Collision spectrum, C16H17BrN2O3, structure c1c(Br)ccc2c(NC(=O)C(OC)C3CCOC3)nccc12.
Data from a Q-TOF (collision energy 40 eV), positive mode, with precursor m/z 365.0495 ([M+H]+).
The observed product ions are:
High: 248.966	234.987	205.961. Mid: 222.988	83.050	85.066	305.029	275.018	303.013	156.070. Low: 333.026	259.995	287.018	264.998	315.013	262.982.
